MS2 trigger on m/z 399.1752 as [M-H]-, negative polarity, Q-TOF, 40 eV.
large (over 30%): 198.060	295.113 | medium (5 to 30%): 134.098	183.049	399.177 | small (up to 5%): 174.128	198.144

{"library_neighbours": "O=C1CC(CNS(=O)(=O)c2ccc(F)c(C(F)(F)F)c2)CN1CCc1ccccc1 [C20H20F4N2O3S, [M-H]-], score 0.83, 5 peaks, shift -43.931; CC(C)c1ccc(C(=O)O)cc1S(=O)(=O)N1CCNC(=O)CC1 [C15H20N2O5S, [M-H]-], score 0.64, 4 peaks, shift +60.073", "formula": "C22H28N2O3S", "precursor_ion": "C22H27N2O3S-", "fragments": "198.060 C9H12NO2S-; 183.049 C9H11O2S-; 134.098 C9H12N-", "smiles": "CC(C)c1ccc(S(=O)(=O)NCC2CC(=O)N(CCc3ccccc3)C2)cc1"}
